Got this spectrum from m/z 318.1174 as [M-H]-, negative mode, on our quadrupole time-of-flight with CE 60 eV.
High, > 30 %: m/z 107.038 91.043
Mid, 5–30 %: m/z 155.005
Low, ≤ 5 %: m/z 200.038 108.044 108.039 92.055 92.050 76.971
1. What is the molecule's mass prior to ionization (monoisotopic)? 319.1242
2. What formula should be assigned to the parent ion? C17H20NO3S-
3. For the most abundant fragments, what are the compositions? 155.005 C6H5NO2S-, 91.043 C6H5N-
4. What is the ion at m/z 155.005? C6H5NO2S-
5. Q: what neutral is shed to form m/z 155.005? C11H15O
6. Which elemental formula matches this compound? C17H21NO3S
7. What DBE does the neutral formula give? 8
8. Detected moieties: alcohol, aniline nitrogen, benzene ring
9. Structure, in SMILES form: OCCS(=O)(=O)c1ccc(NCc2c(C)cccc2C)cc1
